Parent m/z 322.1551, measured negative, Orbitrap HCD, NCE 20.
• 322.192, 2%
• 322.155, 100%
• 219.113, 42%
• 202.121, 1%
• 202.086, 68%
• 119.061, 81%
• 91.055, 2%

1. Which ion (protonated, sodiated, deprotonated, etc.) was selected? [M-H]-
2. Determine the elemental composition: C19H21N3O2
3. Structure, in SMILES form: CC(C)C(NC(=O)c1ccccc1)C(=O)NN=Cc1ccccc1
